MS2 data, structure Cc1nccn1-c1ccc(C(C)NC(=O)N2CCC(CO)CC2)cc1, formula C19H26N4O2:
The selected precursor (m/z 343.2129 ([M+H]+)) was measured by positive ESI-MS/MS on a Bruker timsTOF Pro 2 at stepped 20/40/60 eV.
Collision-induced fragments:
228.1144 100 C13H14N3O+
343.2145 67 C19H27N4O2+
185.1060 24
158.0847 21 C10H10N2+
184.0878 5 C11H10N3+
118.0663 3 C8H8N+
144.0814 2
CCS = 194.8
